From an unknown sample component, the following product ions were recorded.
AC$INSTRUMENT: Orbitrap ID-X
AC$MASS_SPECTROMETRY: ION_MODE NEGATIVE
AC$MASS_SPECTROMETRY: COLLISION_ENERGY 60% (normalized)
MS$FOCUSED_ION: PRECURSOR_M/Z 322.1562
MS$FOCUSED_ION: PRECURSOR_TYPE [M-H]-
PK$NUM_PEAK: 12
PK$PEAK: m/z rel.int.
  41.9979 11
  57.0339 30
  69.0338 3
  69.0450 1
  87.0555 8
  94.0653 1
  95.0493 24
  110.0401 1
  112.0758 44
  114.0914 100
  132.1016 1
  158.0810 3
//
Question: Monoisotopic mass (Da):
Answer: 323.1645
Question: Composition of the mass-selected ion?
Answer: C16H21FN3O3-
Question: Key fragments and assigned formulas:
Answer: 114.0914 C6H12NO-; 112.0758 C6H10NO-; 57.0339 C3H5O-
Question: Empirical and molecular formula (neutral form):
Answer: C16H22FN3O3
Question: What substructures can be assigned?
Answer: urea, carbamate, benzene ring, aryl fluoride
Question: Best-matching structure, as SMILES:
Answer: CCNC(=O)NC1CCCC(OC(=O)Nc2ccc(F)cc2)C1
